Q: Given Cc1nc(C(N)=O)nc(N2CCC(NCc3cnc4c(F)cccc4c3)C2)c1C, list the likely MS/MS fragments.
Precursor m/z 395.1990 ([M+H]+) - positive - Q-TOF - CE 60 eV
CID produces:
strong (>30%): 133.045 160.056
medium (5-30%): 161.064 162.081 189.114
weak (<5%): 93.046 105.046 119.061 120.069 140.050 146.072 147.092 148.088 157.076 158.041 163.093 174.103 175.100 191.094
